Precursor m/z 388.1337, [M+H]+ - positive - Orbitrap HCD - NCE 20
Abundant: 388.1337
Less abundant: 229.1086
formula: C19H19ClFN5O
fragments: 229.1086 C12H13N4O+
groups: amide, benzene ring, pyridine, piperidine, aryl fluoride, aryl chloride
smiles: O=C(NCc1ccc(F)c(Cl)c1)C1CCN(c2nnc3ccccn23)CC1
name: N-[(3-CHLORO-4-FLUOROPHENYL)METHYL]-1-{[1,2,4]TRIAZOLO[4,3-A]PYRIDIN-3-YL}PIPERIDINE-4-CARBOXAMIDE
